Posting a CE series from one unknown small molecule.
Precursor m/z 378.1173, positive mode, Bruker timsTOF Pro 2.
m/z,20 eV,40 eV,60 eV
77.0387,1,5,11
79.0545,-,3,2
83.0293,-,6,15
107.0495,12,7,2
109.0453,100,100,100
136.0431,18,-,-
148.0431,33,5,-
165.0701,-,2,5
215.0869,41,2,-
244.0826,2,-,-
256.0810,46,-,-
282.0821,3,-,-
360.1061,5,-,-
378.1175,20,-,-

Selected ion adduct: [M+H]+. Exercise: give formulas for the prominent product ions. 256.0810 C12H15FNO2S+, 148.0431 C5H10NO2S+, 136.0431 C4H10NO2S+, 109.0453 C7H6F+, 107.0495 C7H7O+, 77.0387 C6H5+. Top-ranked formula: C19H20FNO4S. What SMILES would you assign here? O=C(COc1ccccc1)N(Cc1cccc(F)c1)C1CCS(=O)(=O)C1.
